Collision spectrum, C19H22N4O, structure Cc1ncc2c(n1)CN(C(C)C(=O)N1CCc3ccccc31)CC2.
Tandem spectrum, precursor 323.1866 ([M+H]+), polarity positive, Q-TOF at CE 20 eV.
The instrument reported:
m (5-30%): 323.187 [C19H23N4O+],149.095,148.087 [C8H10N3+]. s (above 30% of base peak): 176.119 [C10H14N3+].
